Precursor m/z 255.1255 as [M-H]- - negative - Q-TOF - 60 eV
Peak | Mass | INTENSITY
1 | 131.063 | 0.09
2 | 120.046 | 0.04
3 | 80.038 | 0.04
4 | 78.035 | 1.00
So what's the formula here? C14H16N4O. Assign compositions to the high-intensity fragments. 131.063 C8H7N2-; 120.046 C7H6NO-; 80.038 C4H4N2-; 78.035 C5H4N-. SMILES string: c1cc(C(=O)NCC2CCn3ccnc3C2)ccn1.
